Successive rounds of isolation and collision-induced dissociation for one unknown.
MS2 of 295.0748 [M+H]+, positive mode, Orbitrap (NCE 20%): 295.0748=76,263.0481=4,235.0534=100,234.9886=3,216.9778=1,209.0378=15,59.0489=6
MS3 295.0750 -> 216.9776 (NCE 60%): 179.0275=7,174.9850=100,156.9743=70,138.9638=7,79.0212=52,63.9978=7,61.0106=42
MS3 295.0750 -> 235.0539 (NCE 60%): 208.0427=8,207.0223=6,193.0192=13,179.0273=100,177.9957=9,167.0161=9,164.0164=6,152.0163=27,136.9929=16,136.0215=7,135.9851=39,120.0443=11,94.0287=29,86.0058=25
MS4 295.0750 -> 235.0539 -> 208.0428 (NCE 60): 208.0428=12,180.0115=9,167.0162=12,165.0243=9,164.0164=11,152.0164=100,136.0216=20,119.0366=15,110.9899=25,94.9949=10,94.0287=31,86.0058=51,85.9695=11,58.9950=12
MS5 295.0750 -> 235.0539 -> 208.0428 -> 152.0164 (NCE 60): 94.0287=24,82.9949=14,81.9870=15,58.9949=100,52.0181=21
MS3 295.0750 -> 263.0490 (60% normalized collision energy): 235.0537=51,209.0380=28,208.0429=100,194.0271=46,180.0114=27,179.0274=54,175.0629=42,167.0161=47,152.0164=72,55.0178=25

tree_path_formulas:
C13H15N2O4S+ -(C2H4O2)-> C11H11N2O2S+ -(CHN)-> C10H10NO2S+ -(C3H4O)-> C7H6NOS+
C13H15N2O4S+ -(CH4O)-> C12H11N2O3S+
FORMULA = C13H14N2O4S
SMILES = COC(C)C(=O)Nc1nc2cc3c(cc2s1)OCCO3
